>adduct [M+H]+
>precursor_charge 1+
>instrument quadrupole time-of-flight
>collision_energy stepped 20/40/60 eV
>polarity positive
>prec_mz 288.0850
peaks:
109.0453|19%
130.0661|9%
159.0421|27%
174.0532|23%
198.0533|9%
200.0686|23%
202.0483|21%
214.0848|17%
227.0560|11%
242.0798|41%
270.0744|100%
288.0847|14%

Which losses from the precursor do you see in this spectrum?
H2O (water) to 270.0744, CH2O2 (formic acid (or H2O + CO)) to 242.0798
Which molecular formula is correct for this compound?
C13H12F3NO3
Any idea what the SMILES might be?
Cc1c(NC(=O)C2CC2C(=O)O)cccc1C(F)(F)F
